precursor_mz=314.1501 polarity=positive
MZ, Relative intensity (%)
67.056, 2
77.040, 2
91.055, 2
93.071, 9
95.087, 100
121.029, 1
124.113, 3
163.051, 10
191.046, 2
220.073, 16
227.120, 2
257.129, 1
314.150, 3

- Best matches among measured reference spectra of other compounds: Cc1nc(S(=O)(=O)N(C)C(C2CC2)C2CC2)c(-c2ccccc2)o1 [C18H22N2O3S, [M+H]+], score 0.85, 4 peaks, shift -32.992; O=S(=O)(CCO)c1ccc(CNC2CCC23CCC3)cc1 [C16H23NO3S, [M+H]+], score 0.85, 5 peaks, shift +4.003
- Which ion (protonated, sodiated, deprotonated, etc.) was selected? [M+H]+
- What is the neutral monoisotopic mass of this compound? 313.1426
- Proposed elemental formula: C17H19N3O3
- Annotated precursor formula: C17H20N3O3+
- Which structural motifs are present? secondary amine, benzene ring
- Can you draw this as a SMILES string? O1COc2ccc(-c3noc(CNC4CCCC5CC54)n3)cc21
- MS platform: Bruker timsTOF Pro 2
- Which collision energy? 20/40/60 eV combined
- CCS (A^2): 244.4
